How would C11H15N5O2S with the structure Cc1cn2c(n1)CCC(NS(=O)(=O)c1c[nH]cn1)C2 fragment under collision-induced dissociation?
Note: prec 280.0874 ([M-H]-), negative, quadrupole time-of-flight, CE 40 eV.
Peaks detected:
67.031; 0.46 C3H3N2-
77.966; 0.31 NO2S-
82.017; 1.00
146.003; 0.63 C3H4N3O2S-
147.082; 0.07
280.084; 0.17
